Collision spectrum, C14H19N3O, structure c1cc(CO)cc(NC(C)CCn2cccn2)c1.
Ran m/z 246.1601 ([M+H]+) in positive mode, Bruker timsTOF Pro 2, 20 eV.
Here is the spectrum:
69.045/4% [C3H5N2+] 81.045/5% [C4H5N2+] 123.092/100% [C7H11N2+] 136.076/4% [C8H10NO+] 160.113/5% [C11H14N+] 186.103/19% 200.119/3% [C12H14N3+] 228.150/11% [C14H18N3+] 246.160/3% [C14H20N3O+]
